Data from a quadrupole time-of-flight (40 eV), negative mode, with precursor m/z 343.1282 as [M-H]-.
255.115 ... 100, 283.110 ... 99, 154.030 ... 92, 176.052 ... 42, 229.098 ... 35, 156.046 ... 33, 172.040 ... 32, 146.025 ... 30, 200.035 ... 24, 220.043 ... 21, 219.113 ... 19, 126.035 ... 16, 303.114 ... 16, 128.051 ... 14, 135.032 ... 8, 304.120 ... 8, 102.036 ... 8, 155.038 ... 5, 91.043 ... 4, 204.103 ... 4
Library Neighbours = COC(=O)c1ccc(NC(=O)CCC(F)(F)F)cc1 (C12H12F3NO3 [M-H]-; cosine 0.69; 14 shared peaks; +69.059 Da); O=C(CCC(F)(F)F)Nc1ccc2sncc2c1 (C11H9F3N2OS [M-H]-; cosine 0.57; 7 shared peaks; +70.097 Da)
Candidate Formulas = C16H19F3N2O3 (+2.0 ppm), C15H24ClF3O3 (-3.3 ppm), C21H22ClFO (+3.4 ppm), C20H22FO2P (+3.9 ppm), C24H18F2 (-6.3 ppm); 72 CHNOPSFCl formulas within 10 ppm
Formula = C16H19F3N2O3
Fragments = 283.110 C16H15N2O3-, 176.052 C10H7FNO-, 154.030 C10H4NO-
Smiles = c1cc(C(=O)OC2CCNCC2)ccc1NC(=O)CCC(F)(F)F
